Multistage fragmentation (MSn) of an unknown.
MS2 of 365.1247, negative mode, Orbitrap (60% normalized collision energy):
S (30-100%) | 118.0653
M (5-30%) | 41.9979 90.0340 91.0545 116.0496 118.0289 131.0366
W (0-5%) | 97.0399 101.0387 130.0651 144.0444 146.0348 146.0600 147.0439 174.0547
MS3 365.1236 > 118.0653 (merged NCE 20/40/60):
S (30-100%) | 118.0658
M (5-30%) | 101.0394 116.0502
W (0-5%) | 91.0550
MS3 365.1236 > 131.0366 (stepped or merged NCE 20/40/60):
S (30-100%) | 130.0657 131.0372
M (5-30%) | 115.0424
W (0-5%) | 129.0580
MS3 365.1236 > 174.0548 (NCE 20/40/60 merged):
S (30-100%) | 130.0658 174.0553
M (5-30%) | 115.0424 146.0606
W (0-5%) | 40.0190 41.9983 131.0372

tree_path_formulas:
C19H17N4O4- -(C11H9N3O4)-> C8H8N-
C19H17N4O4- -(C11H11O3)-> C8H6N4O-
- What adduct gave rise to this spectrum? [M-H]-
- Which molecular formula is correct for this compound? C19H18N4O4
- SMILES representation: CC(C(=O)NC(Cc1ccccc1)C(=O)O)n1nnc2ccccc2c1=O
